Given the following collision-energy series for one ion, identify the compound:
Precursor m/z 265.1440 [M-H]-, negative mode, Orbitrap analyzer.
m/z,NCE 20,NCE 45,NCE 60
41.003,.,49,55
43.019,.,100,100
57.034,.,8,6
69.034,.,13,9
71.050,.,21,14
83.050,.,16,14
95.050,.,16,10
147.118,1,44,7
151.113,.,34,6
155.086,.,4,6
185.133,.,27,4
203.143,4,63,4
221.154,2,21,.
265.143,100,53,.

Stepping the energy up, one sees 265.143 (C15H21O4-) lose its lead to 43.019 (C2H3O-).
Q: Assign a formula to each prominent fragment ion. 221.154 C14H21O2-; 203.143 C14H19O-; 185.133 C14H17-; 151.113 C10H15O-; 147.118 C11H15-; 95.050 C6H7O-; 83.050 C5H7O-; 71.050 C4H7O-
What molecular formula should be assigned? C15H22O4
Any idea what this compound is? 2-((1S,3aR,4S,6S,7R,8aR)-1-Hydroxy-4,8a-dimethyloctahydro-1H-3a,6-epoxyazulen-7-yl)prop-2-enoic acid
Best-matching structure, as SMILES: OC(=O)C(=C)C1CC2(C)C(O)CCC23OC1CC3C
